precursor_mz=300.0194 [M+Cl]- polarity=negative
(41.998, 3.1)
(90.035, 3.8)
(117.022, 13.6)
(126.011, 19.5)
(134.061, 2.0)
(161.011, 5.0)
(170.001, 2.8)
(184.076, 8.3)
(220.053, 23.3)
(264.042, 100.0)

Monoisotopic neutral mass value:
265.0506
Formulas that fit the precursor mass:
C12H12NO4P (-1.5 ppm), C13H12ClNO3 (-2.2 ppm), C7H12F4NO3P (+3.4 ppm); 17 CHNOPSFCl formulas within 5 ppm
Which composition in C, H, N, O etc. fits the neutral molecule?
C13H12ClNO3
Major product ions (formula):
264.042 C13H11ClNO3-; 220.053 C12H11ClNO-; 126.011 C6H5ClN-
Structurally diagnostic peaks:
41.998 = cyanate
Molecular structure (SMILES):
C(=O)(O)c1ccc(NC(=O)C2CC=CC2)cc1Cl
Which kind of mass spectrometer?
Orbitrap ID-X, MSn scans merged into one pseudo-MS2
Collision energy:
merged NCE 15/20/40/60
